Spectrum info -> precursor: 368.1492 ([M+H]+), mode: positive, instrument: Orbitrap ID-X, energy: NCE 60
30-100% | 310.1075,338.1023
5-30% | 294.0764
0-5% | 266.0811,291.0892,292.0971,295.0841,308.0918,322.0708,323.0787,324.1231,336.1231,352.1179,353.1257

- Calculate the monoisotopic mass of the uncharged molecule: 367.1420
- Identify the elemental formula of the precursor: C21H22NO5+
- What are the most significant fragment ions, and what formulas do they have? 338.1023 C19H16NO5+; 310.1075 C18H16NO4+; 294.0764 C17H12NO4+
- The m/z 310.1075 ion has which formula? C18H16NO4+
- Seeing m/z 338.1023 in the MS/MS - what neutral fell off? C2H6
- Which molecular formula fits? C21H21NO5
- Double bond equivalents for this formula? 12
- How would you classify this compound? Organoheterocyclic compounds > Isoquinolines and derivatives
- What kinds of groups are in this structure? methoxy; benzene ring; pyridine
- What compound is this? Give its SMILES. COc1cc2c(cc1OC)-c1cc3ccc(OC)c(OC)c3c(=O)n1CC2
- Best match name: Oxypalmatine
